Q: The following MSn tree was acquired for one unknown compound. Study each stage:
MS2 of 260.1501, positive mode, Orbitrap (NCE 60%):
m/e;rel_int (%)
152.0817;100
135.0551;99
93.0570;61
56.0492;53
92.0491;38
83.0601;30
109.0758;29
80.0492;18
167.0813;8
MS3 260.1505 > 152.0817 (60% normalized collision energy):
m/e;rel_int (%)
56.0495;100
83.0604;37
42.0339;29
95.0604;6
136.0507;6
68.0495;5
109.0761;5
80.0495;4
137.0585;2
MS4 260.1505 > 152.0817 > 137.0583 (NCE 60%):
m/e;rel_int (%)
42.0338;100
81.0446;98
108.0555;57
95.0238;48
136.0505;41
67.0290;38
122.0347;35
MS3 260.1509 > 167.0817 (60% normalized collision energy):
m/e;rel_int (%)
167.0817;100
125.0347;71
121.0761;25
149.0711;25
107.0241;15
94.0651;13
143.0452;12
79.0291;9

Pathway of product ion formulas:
C13H18N5O+ -(C6H8N2)-> C7H10N3O+ -(CH3)-> C6H7N3O+
Adduct	[M+H]+
Formula	C13H17N5O
Smiles	c1(CNC(=O)Nc2c(C)nn(C)c2C)cccnc1
